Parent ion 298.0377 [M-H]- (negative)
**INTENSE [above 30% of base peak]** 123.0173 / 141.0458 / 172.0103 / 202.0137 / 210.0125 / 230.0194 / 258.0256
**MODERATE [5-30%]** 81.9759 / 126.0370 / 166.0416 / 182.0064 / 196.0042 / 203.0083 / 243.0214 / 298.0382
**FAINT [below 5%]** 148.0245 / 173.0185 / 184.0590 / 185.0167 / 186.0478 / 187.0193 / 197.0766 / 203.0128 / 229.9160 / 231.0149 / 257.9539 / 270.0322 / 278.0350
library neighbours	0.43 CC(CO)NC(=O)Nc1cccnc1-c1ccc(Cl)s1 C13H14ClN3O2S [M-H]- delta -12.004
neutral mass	299.0453
candidate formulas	C13H14FNO2S2 (-0.1 ppm), C11H8F3N5S (-0.9 ppm), C7H12Cl2FN7O (-4.9 ppm), C10H13ClF3N3S (-7.0 ppm); 50 CHNOPSFCl formulas within 10 ppm
formula	C11H8F3N5S
fragments	258.0256 C11H5FN5S-
smiles	N#Cc1ccc(CSc2nnnn2CC(F)(F)F)cc1
instrument	Bruker timsTOF Pro 2
collision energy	20 eV
ccs	154.8
